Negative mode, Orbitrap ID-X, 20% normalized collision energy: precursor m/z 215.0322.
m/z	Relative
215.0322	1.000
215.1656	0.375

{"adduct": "[M+Cl]-", "neutral_mass": "180.0634", "candidate_formulas": "C5H7F3N4 (+2.9 ppm), C6H12O6 (-3.3 ppm), C7H13FO2S (+4.3 ppm)", "formula": "C6H12O6", "precursor_ion": "C6H12ClO6-"}
